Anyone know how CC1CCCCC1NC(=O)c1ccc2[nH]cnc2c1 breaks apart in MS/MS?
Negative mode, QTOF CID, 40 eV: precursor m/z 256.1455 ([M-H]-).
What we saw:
m/z 116.035 | 17; 117.045 | 100; 142.040 | 5; 256.146 | 29.
Ion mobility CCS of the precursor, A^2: 175.6
